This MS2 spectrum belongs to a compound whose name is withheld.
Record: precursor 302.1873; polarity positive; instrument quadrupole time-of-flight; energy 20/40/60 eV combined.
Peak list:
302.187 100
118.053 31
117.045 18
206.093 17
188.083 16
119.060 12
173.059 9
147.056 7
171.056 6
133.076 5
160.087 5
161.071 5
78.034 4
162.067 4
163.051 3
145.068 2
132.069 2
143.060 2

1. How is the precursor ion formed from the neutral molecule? [M+H]+
2. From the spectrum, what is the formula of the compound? C17H23N3O2
3. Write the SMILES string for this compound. O=C(NCCOC1CCCCCC1)c1ccc2nccn2c1
4. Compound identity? N-[2-(cycloheptyloxy)ethyl]imidazo[1,2-a]pyridine-6-carboxamide
